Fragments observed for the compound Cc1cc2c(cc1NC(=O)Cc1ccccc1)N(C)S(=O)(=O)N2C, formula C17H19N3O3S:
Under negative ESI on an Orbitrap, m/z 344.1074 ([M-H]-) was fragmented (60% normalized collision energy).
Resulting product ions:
BEGIN PEAKS
mass:41.998; RelativeIntensity:19; label:CNO-
mass:91.055; RelativeIntensity:100; label:C7H7-
mass:133.040; RelativeIntensity:7
mass:145.064; RelativeIntensity:7
mass:161.059; RelativeIntensity:16
mass:172.051; RelativeIntensity:13
mass:176.082; RelativeIntensity:12
mass:186.066; RelativeIntensity:21
END PEAKS
